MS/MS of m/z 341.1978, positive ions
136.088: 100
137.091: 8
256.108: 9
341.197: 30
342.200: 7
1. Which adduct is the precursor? [M+H]+
2. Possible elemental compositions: C10H26FN8O2P (+1.4 ppm), C19H24N4O2 (+1.8 ppm), C16H28ClF3N2 (+3.6 ppm), C11H29ClN8S (-5.6 ppm), C15H20N10 (+9.7 ppm); 37 CHNOPSFCl formulas within 10 ppm
3. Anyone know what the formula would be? C19H24N4O2
4. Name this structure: N-cyclopentyl-2-[(5-cyclopropyl-4-methyl-4H-1,2,4-triazol-3-yl)methoxy]benzamide
5. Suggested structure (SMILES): Cn1c(COc2ccccc2C(=O)NC2CCCC2)nnc1C1CC1
6. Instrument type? Bruker timsTOF Pro 2
7. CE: 20 eV
8. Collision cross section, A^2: 190.1
